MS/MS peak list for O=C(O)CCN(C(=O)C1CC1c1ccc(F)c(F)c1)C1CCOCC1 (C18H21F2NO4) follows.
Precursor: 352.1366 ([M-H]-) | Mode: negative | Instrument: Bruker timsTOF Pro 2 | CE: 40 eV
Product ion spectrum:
- 151.035;51
- 153.052;999
- 172.097;20
- 250.106;134
- 280.114;418
